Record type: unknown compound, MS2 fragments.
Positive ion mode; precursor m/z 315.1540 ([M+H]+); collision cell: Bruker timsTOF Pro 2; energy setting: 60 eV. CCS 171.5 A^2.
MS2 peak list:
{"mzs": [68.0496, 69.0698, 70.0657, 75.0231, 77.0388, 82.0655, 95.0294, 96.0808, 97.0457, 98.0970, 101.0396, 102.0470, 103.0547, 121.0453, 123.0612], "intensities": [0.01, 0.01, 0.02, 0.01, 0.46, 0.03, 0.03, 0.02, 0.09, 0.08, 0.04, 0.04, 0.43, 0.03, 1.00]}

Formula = C15H23FN2O2S
Smiles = Cc1ccc(CNC2CCN(S(C)(=O)=O)CC2C)cc1F
Name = N-[(3-fluoro-4-methylphenyl)methyl]-1-methanesulfonyl-3-methylpiperidin-4-amine
